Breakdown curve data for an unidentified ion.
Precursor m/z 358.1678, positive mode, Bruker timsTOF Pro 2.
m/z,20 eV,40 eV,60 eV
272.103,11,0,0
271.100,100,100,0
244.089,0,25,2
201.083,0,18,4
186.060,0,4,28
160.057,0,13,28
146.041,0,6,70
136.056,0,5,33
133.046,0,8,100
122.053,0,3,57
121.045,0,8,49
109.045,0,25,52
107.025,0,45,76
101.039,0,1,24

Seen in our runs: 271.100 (C14H12FN4O+) tops the low-energy scan, 133.046 (C9H6F+) tops the high-energy scan.
{"adduct": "[M+H]+", "fragments": "271.100 C14H12FN4O+, 160.057 C10H7FN+, 146.041 C9H5FN+, 136.056 C8H7FN+, 133.046 C9H6F+, 122.053 C8H7F+, 121.045 C8H6F+, 109.045 C7H6F+", "formula": "C18H20FN5O2", "smiles": "Cc1noc2ncnc(NCC(c3ccc(F)cc3)N3CCOCC3)c12"}
